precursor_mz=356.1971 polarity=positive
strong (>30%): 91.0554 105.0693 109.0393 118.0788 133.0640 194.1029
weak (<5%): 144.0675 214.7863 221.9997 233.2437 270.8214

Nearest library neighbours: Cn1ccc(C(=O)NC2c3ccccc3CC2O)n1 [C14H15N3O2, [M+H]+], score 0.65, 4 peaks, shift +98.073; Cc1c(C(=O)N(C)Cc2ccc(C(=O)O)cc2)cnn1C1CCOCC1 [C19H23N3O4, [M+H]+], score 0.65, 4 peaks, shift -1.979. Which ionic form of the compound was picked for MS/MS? [M+H]+. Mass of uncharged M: 355.1896. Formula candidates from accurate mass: C20H25N3O3 (+0.7 ppm), C19H30ClNO3 (-4.5 ppm), C20H28ClF2N (+5.6 ppm), C13H30N3O6P (+7.3 ppm), C15H23F2N7O (-9.5 ppm); 43 CHNOPSFCl formulas within 10 ppm. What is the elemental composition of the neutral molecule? C20H25N3O3. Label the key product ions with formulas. 194.1029 C10H14N2O2+, 133.0640 C9H9O+, 118.0788 C9H10+, 109.0393 C5H5N2O+, 105.0693 C8H9+, 91.0554 C7H7+. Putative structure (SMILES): C1COCCC1n1ncc(C(=O)N2CCC(Oc3ccccc3)C2)c1C. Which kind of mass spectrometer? Bruker timsTOF Pro 2. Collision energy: 60 eV. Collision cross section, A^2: 191.6.
